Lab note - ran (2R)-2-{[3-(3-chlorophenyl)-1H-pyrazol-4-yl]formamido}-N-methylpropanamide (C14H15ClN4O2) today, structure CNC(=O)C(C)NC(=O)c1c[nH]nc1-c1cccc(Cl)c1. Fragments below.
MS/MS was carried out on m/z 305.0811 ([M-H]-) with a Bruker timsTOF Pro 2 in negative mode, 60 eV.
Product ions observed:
**intense [30-100%]** 138.035 148.009 166.041 [C10H4N3-] 202.017 [C10H5ClN3-]
**moderate [5-30%]** 101.072 [C4H9N2O-] 114.035 139.030 [C9H3N2-] 177.022 [C9H6ClN2-]
